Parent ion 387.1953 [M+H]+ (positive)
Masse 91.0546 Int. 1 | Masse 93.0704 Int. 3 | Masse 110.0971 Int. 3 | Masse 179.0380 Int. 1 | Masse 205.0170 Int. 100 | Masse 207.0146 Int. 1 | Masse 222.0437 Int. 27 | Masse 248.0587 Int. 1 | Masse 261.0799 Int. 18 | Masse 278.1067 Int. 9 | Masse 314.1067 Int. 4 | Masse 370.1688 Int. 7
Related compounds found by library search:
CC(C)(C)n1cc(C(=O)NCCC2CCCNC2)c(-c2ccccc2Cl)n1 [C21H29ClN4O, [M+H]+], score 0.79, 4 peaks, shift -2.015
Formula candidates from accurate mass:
C26H26O3 (-0.4 ppm), C15H31FN2O6S (-1.7 ppm), C21H27ClN4O (+1.8 ppm), C18H27FN2O6 (+7.0 ppm), C11H22F4N10O (-8.8 ppm); 86 CHNOPSFCl formulas within 10 ppm
What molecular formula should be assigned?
C21H27ClN4O
Top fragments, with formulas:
261.0799 C14H14ClN2O+, 222.0437 C10H9ClN3O+, 205.0170 C10H6ClN2O+
Unsaturation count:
10
Proposed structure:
CC(C)(C)n1cc(C(=O)NC2CC3CCC(C2)N3)c(-c2ccccc2Cl)n1
MS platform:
Bruker timsTOF Pro 2
Energy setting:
40 eV
Collision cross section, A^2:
200.5
